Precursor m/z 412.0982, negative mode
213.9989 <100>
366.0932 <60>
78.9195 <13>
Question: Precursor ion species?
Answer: [M+HCOO]-
Question: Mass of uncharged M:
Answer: 367.1008
Question: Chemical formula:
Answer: C15H22BrN5O
Question: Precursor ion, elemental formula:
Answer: C16H23BrN5O3-
Question: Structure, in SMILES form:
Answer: CN(C)c1cc(NC(=O)NC2CC3CCC(C2)N3)ncc1Br
Question: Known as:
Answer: 3-{8-azabicyclo[3.2.1]octan-3-yl}-1-[5-bromo-4-(dimethylamino)pyridin-2-yl]urea
Question: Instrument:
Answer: Bruker timsTOF Pro 2
Question: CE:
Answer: 20/40/60 eV combined
Question: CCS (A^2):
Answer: 198.7
